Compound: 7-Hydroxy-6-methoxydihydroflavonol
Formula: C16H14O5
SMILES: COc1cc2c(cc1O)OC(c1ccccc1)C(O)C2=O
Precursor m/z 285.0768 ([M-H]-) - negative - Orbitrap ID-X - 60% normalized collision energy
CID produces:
High | 123.0086, 94.0058, 124.0165, 151.0036
Mid | 122.0008, 95.0137, 149.9958, 224.0476, 65.0029, 110.0008, 107.0136, 41.0029, 96.0214, 80.0265, 152.0115, 213.0557
Low | 84.0213, 223.0398, 195.0449, 83.0136
